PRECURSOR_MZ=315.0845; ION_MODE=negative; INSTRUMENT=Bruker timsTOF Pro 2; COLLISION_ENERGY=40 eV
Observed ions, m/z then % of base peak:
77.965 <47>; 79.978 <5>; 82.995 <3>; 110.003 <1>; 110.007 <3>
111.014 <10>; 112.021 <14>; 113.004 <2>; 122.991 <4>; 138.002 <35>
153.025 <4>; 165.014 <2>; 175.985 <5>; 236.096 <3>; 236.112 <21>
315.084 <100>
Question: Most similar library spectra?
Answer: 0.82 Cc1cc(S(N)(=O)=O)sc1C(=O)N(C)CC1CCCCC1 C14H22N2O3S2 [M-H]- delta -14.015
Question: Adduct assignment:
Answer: [M-H]-
Question: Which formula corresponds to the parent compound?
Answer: C13H20N2O3S2
Question: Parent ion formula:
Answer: C13H19N2O3S2-
Question: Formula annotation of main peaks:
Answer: 236.112 C13H18NOS-, 175.985 C5H6NO2S2-, 153.025 C7H7NOS-, 138.002 C6H4NOS-, 122.991 C6H3OS-, 112.021 C5H6NS-, 110.007 C5H4NS-, 77.965 NO2S-
Question: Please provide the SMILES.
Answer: CCC1(C)CCN(C(=O)c2sc(S(N)(=O)=O)cc2C)C1
